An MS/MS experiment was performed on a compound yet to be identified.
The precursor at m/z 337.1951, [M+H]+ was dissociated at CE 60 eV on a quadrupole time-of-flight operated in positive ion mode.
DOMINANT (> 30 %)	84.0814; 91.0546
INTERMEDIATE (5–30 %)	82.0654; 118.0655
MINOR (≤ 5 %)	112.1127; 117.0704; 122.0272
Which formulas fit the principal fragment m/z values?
122.0272 C3H8NO2S+, 91.0546 C7H7+, 84.0814 C5H10N+, 82.0654 C5H8N+
Give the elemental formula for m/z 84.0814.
C5H10N+
Q: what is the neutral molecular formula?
C18H28N2O2S
Contained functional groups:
secondary amine; sulfonamide; benzene ring; piperidine
Give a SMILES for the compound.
CCS(=O)(=O)N1CCC(NC2CCC(c3ccccc3)C2)CC1
